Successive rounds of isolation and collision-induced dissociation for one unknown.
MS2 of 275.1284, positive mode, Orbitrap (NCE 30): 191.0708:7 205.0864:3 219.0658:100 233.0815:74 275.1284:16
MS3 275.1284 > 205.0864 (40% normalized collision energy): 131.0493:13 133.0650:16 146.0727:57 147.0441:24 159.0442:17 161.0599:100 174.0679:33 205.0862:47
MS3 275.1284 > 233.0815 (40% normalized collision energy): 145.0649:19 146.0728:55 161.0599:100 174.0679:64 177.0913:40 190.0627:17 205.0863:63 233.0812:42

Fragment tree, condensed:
C16H19O4+ -(C4H6O)-> C12H13O3+
C16H19O4+ -(C3H6)-> C13H13O4+
1. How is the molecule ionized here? [M+H]+
2. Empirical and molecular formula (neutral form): C16H18O4
3. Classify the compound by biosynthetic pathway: Shikimates and Phenylpropanoids / Coumarins / Simple coumarins
4. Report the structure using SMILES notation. C=CC(C)(C)c1cc2cc(OC)c(OC)cc2oc1=O
5. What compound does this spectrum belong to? Rutacultin
6. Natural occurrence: Ruta chalepensis, Helietta apiculata
